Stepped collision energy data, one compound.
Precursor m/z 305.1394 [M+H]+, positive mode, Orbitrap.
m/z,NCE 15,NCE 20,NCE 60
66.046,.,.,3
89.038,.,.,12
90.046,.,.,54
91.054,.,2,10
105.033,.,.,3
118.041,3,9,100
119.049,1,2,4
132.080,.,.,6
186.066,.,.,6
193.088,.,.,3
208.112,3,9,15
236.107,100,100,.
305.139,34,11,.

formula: C18H16N4O
smiles: O=C(c1ccc(Cn2cncn2)cc1)N1CCc2ccccc21
name: 1-{4-[(1H-1,2,4-TRIAZOL-1-YL)METHYL]BENZOYL}-2,3-DIHYDRO-1H-INDOLE
